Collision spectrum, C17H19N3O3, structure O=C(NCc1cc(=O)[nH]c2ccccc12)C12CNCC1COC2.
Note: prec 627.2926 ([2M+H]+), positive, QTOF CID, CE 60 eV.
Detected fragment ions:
strong (>30%): 175.088 [C10H11N2O+]
medium (5-30%): 130.067 140.071 [C7H10NO2+] 314.148 [C17H20N3O3+]
weak (<5%): 79.011 188.016
